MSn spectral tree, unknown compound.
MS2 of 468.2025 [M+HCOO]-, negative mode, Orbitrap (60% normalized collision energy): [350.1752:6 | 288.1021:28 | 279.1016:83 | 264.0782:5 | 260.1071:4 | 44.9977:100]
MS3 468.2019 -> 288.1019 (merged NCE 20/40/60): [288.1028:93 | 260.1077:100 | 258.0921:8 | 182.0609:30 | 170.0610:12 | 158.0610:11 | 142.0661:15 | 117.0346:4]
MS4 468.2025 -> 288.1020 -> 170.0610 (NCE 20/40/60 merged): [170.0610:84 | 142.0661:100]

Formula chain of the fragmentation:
C26H30NO7- -(C7H16O5)-> C19H14NO2-
Which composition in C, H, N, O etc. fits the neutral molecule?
C25H29NO5
Structure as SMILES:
O=c1oc2cc(C)cc(OC(C)C(=O)NCCCOC)c2c(C)c1Cc1ccccc1
